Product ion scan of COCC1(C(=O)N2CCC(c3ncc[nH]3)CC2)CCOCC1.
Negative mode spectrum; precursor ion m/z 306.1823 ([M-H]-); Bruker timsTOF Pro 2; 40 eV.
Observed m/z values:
106.0550   10 (C6H6N2-)
121.0778   100 (C7H9N2-)
133.0778   8 (C8H9N2-)
150.1064   3
172.0963   3
306.1827   12 (C16H24N3O3-)
Collision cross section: 177.2
